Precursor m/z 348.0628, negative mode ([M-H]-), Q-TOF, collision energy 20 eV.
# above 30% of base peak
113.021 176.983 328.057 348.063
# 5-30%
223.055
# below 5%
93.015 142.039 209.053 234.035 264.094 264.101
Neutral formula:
C16H13F2N3O2S
What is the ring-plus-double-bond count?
11
Substructures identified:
aniline nitrogen, nitrile, sulfonamide, benzene ring, aryl fluoride
Best-matching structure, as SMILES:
N#Cc1ccc(NC2CC2)c(NS(=O)(=O)c2c(F)cccc2F)c1
